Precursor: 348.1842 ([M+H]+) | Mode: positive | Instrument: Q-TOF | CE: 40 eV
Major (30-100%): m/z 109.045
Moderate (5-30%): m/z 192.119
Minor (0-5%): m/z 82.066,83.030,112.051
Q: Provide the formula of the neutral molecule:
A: C17H22FN5O2
Q: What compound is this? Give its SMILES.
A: Cn1cnn(CC(=O)NC2CCN(Cc3ccc(F)cc3)CC2)c1=O
